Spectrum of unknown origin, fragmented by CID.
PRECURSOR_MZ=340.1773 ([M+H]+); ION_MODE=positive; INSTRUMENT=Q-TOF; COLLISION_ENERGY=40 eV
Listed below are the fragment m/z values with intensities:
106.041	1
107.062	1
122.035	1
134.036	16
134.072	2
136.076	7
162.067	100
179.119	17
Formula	C18H21N5O2
Smiles	O=C(Nc1cnc(C2CC2)nc1)N1CCN(c2ccc(O)cc2)CC1
